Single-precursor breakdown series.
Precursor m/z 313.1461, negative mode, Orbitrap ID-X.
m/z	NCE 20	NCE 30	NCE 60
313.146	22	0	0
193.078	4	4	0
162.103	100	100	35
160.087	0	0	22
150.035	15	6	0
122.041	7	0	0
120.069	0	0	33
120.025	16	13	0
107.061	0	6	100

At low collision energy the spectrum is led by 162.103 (C9H12N3-); at high energy, 107.061 (C6H7N2-) takes over.
1. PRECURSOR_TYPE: [M-H]-
2. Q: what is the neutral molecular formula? C17H19FN4O
3. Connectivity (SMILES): O=C(NCc1ccc(F)cc1)N1CCn2nc(C3CC3)cc2C1
